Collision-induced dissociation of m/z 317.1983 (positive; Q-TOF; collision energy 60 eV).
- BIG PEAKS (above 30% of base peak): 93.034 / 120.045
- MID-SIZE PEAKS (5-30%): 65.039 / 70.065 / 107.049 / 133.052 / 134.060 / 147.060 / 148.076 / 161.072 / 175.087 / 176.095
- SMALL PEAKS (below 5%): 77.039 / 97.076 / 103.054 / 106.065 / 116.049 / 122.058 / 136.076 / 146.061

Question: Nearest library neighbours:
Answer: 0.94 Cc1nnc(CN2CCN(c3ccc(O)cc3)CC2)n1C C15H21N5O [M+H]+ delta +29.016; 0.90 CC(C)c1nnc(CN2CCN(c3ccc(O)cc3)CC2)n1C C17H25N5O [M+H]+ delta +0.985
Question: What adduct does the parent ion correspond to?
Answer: [M+H]+
Question: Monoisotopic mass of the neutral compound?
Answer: 316.1899
Question: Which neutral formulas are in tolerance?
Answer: C16H29ClN2O2 (-2.3 ppm), C17H24N4O2 (+3.5 ppm), C22H24N2 (-9.3 ppm); 19 CHNOPSFCl formulas within 10 ppm
Question: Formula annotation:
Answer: C17H24N4O2
Question: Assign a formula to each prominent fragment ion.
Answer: 176.095 C10H12N2O+, 175.087 C10H11N2O+, 161.072 C9H9N2O+, 148.076 C9H10NO+, 120.045 C7H6NO+, 107.049 C7H7O+, 93.034 C6H5O+, 70.065 C4H8N+
Question: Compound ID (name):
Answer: 4-(4-{[5-(2-methylpropyl)-1,2,4-oxadiazol-3-yl]methyl}piperazin-1-yl)phenol
Question: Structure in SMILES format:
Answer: c1cc(N2CCN(Cc3noc(CC(C)C)n3)CC2)ccc1O
